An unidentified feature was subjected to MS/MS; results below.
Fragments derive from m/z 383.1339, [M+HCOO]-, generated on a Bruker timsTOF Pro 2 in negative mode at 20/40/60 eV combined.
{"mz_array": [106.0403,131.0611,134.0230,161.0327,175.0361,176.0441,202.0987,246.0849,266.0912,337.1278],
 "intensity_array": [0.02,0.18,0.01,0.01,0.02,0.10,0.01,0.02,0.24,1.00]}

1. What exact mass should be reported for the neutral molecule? 338.1354
2. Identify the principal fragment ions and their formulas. 337.1278 C16H16F3N4O-, 266.0912 C13H11F3N3-, 176.0441 C6H5F3N3-, 131.0611 C8H7N2-
3. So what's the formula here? C16H17F3N4O
4. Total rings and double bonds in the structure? 9
5. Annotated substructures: amide, aniline nitrogen, benzene ring, pyrimidine, trifluoromethyl
6. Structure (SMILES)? CCNC(=O)c1cccc(CNc2nc(C)cc(C(F)(F)F)n2)c1
7. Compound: N-ethyl-3-({[4-methyl-6-(trifluoromethyl)pyrimidin-2-yl]amino}methyl)benzamide
